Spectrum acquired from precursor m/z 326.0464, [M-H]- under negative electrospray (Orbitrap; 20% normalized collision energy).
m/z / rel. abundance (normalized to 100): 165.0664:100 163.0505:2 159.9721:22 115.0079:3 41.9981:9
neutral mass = 327.0541
precursor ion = C14H14Cl2N3O2-
fragments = 165.0664 C8H9N2O2-, 159.9721 C6H4Cl2N-, 41.9981 CNO-
diagnostic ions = 41.9981 = cyanate
formula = C14H15Cl2N3O2
rdbe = 8
groups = alcohol, urea, benzene ring, aryl chloride
smiles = Cn1cccc1C(O)CNC(=O)Nc1ccc(Cl)c(Cl)c1
